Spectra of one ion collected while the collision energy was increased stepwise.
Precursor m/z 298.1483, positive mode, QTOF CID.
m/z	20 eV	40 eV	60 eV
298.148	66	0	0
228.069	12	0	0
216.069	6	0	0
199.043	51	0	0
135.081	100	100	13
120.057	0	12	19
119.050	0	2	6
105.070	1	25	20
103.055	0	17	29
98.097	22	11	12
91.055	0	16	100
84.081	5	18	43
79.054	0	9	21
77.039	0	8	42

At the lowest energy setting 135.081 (C9H11O+) is the base peak; at the highest, 91.055 (C7H7+) is.
Note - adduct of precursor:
[M+H]+
MolecularFormula:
C15H23NO3S
Putative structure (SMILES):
O=S(=O)(c1cc(OC)c(C)cc1C)N1CCCCC1C
